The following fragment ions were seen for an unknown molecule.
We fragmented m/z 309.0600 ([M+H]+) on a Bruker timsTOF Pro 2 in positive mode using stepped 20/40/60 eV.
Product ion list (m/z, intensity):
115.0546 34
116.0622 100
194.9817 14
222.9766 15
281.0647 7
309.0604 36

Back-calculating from [M+H]+, 309.0600 - 1.0073 yields a neutral mass of 308.0527 Da.
The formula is C14H17BrN2O (+1.0 ppm, RDBE 7).
Going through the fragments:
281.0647 C13H18BrN2+, loss of carbon monoxide (CO)
222.9766 C10H8BrO+, loss of C4H10N2
194.9817 C9H8Br+, loss of C5H10N2O
116.0622 C9H8+, loss of C5H10BrN2O
115.0546 C9H7+, loss of C5H11BrN2O
The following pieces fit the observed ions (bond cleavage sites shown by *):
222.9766 *C(=O)C1(c2cccc(Br)c2)CC1
194.9817 *C1(c2cccc(Br)c2)CC1
116.0622 *c1cccc(C2(*)CC2)c1
115.0546 *c1cccc(C2(*)CC2)c1
The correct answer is 1-[1-(3-bromophenyl)cyclopropanecarbonyl]pyrrolidin-3-amine, C14H17BrN2O, SMILES NC1CCN(C(=O)C2(c3cccc(Br)c3)CC2)C1.
Spatial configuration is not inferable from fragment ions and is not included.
